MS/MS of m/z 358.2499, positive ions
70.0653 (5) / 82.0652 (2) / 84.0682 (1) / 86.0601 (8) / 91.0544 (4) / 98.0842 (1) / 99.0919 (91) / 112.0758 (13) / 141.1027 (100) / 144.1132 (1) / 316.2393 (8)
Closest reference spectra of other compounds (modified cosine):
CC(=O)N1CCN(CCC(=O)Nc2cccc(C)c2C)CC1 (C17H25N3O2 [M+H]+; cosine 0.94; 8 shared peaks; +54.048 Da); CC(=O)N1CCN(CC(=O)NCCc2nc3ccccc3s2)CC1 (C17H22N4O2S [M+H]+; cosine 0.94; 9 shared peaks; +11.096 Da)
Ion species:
[M+H]+
Best-fit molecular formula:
C21H31N3O2
What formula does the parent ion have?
C21H32N3O2+
Which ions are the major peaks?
316.2393 C19H30N3O+; 141.1027 C7H13N2O+; 112.0758 C6H10NO+; 99.0919 C5H11N2+; 91.0544 C7H7+; 86.0601 C4H8NO+; 70.0653 C4H8N+
Structure, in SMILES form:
CC(=O)N1CCN(CC(=O)NCC2(c3ccccc3)CCCCC2)CC1
Proper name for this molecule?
2-(4-acetylpiperazin-1-yl)-N-[(1-phenylcyclohexyl)methyl]acetamide
Instrument:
Bruker timsTOF Pro 2
Which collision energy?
40 eV
CCS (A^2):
195.2
